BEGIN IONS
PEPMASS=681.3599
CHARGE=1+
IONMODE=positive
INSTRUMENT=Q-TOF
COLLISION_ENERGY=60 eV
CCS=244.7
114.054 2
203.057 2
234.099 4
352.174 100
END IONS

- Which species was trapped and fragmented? [2M+Na]+
- what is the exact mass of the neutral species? 329.1852
- Best-fit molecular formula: C17H23N5O2
- Precursor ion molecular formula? C34H46N10NaO4+
- Fragmentation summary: 352.174 C17H23N5NaO2+
- Structural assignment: CC1CCCCC1N(C)C(=O)CCc1nc(-c2ncccn2)no1
